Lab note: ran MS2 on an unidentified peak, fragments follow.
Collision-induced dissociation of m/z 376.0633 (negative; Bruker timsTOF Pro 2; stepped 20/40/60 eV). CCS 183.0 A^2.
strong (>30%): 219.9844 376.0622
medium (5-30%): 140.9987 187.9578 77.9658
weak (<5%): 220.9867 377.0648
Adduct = [M-H]-
Formula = C15H20ClNO6S
Groups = carboxylic acid; methoxy; sulfonamide; benzene ring; aryl chloride
Smiles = COc1cc(Cl)ccc1S(=O)(=O)NCC(C(=O)O)C1CCOCC1
